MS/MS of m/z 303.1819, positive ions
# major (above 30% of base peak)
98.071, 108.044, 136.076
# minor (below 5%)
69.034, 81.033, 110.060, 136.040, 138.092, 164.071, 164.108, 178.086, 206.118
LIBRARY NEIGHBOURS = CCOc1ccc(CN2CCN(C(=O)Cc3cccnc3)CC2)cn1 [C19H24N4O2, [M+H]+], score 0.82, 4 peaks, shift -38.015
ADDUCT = [M+H]+
CANDIDATE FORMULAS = C16H22N4O2 (+1.2 ppm), C13H23FN4O3 (-2.6 ppm), C13H26ClF3N2 (+3.2 ppm), C14H27N2O3P (-4.3 ppm), C11H22F4N4O (+5.5 ppm); 15 CHNOPSFCl formulas within 10 ppm
FORMULA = C16H22N4O2
SMILES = CCOc1ccc(NC(=O)CC(C)n2nc(C)nc2C)cc1
INSTRUMENT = Bruker timsTOF Pro 2
COLLISION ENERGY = 40 eV
CCS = 179.9
